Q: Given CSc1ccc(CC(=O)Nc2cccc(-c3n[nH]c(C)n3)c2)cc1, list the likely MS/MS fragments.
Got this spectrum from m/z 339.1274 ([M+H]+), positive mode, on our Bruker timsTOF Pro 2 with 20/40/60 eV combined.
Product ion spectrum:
| 119.061 | 3.1 |
| 121.011 | 3.0 |
| 122.019 | 8.5 |
| 137.043 | 32.7 |
| 147.080 | 3.3 |
| 174.091 | 6.5 |
| 175.099 | 34.3 |
| 339.129 | 100.0 |
CCS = 193.3
